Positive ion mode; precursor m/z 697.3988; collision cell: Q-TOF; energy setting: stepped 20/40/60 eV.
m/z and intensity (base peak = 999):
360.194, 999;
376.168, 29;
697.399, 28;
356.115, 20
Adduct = [2M+Na]+
Formula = C22H27NO2
